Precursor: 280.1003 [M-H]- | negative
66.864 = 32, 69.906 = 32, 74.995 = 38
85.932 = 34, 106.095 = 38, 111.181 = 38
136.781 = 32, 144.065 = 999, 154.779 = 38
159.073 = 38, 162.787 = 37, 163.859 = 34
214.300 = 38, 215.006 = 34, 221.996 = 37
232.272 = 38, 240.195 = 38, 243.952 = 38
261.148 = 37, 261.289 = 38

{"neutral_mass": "281.1063", "candidate_formulas": "C15H12FN5 (-0.3 ppm), C11H17F2NO5 (+0.3 ppm), C14H16FNO4 (+4.4 ppm), C9H14F3N5O2 (-8.5 ppm); 23 CHNOPSFCl formulas within 10 ppm", "formula": "C14H16FNO4", "smiles": "O=C(O)CC1COCCN1C(=O)Cc1cccc(F)c1", "name": "2-{4-[2-(3-fluorophenyl)acetyl]morpholin-3-yl}acetic acid", "instrument": "Bruker timsTOF Pro 2", "collision_energy": "60 eV", "ccs": "172.0"}
